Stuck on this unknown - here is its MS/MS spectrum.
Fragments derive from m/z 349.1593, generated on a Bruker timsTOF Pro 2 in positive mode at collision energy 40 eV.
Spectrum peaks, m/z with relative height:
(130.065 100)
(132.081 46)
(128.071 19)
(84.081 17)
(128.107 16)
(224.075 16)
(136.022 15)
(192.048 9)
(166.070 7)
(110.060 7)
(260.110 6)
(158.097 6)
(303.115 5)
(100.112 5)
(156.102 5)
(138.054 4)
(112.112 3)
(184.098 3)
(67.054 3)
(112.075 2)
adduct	[M+H]+
formula	C18H24N2O3S
groups	amide; carbamate; thioether; benzene ring; piperidine
smiles	CCOC(=O)N1CCC(C(=O)N2CCCSc3ccccc32)CC1
